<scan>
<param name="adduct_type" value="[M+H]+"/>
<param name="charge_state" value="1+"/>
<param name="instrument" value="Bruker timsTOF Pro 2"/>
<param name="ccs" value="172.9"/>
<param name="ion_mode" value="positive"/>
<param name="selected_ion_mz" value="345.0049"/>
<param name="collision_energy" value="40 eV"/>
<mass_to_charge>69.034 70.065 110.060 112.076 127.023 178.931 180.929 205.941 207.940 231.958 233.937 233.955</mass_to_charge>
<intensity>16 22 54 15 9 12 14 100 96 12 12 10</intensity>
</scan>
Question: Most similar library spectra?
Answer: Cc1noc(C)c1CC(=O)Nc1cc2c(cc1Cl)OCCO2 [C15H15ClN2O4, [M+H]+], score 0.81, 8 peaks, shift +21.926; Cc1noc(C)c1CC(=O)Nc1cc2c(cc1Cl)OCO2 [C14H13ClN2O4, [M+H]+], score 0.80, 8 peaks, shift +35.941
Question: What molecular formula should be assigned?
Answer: C13H11BrF2N2O2
Question: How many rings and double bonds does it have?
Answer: 8
Question: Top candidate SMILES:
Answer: Cc1noc(C)c1CC(=O)Nc1cc(Br)c(F)cc1F
